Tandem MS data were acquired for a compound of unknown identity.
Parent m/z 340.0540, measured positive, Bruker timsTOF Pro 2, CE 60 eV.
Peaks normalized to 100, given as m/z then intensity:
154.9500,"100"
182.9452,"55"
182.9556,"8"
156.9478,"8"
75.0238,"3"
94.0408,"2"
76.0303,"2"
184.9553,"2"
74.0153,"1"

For [M+H]+ the neutral molecule weighs 340.0540 - 1.0073 = 339.0467.
Elemental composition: C15H18BrNO3, -0.8 ppm, RDBE 7.
Candidate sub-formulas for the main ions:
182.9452 C7H4BrO+, loss of C8H15NO2
154.9500 C6H4Br+, loss of C9H15NO3
75.0238 C6H3+, loss of C9H16BrNO3
Pieces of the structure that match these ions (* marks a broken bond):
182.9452 *C(=O)c1ccccc1Br
154.9500 *c1ccccc1Br
75.0238 *c1ccccc1*
What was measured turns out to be O=C(O)CC1CCCN(C(=O)c2ccccc2Br)CC1, i.e. C15H18BrNO3.
